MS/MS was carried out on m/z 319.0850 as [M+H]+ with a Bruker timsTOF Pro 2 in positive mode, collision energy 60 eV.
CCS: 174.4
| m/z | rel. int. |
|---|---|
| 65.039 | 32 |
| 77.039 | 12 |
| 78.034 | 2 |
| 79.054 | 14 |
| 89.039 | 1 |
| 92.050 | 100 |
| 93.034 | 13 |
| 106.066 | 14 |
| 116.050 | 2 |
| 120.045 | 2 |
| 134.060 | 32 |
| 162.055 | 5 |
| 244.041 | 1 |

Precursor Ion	C16H16ClN2O3+
Fragments	134.060 C8H8NO+; 106.066 C7H8N+; 93.034 C6H5O+; 92.050 C6H6N+; 79.054 C6H7+
Formula	C16H15ClN2O3
Rdbe	10
Groups	amide, methoxy, benzene ring, aryl chloride
Name	N-(5-chloro-2-methoxyphenyl)-3-acetamidobenzamide
Smiles	COc1ccc(Cl)cc1NC(=O)c1cccc(NC(C)=O)c1
